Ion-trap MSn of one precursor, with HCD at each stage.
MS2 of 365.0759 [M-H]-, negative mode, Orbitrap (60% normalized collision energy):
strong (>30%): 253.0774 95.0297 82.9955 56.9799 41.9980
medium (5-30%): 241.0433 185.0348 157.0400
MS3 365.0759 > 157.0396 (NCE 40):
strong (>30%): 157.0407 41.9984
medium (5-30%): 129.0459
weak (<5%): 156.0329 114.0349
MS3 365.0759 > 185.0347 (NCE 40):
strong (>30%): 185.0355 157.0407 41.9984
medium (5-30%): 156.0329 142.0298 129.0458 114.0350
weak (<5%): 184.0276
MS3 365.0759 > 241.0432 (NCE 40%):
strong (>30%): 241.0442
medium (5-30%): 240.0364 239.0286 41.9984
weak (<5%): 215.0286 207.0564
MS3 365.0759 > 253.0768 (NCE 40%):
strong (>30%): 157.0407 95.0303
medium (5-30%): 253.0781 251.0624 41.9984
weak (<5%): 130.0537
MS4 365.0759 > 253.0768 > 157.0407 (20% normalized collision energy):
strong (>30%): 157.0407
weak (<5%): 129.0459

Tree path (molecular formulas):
C20H14FN2O2S- -(C11H9FOS)-> C9H5N2O-
C20H14FN2O2S- -(C10H9FS)-> C10H5N2O2-
C20H14FN2O2S- -(C7H5FO)-> C13H9N2OS-
Formula: C20H15FN2O2S
Smiles: O=C(Nc1ccc2c(c1)N(C(=O)c1cccs1)CC2)c1ccc(F)cc1
